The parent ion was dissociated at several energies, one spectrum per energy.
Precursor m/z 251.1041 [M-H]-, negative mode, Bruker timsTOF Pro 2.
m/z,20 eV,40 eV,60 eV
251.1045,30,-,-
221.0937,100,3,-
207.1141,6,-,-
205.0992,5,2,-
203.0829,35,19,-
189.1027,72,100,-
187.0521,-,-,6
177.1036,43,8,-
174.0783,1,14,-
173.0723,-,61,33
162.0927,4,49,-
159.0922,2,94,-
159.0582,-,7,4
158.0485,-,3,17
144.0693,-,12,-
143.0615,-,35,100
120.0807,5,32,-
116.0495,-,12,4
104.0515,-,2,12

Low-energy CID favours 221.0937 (C11H13N2O3-), whereas high-energy CID favours 143.0615 (C9H7N2-).
Fragments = 221.0937 C11H13N2O3-; 203.0829 C11H11N2O2-; 189.1027 C11H13N2O-; 177.1036 C10H13N2O-; 173.0723 C10H9N2O-; 162.0927 C10H12NO-; 159.0922 C10H11N2-; 158.0485 C9H6N2O-
Formula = C12H16N2O4
Smiles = CN(C)c1cccc(C(=O)NC(CO)C(=O)O)c1
